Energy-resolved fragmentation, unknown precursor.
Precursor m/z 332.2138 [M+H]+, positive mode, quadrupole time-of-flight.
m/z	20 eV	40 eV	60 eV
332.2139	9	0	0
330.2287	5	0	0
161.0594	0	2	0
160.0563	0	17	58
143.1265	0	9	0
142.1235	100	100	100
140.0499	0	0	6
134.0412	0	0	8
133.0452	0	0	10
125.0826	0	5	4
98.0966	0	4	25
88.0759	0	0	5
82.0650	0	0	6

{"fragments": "160.0563 C10H7FN+, 142.1235 C8H16NO+, 98.0966 C6H12N+", "formula": "C19H26FN3O", "smiles": "CN(Cc1ccc(F)c2cccnc12)CC1CCN(CCO)CC1"}
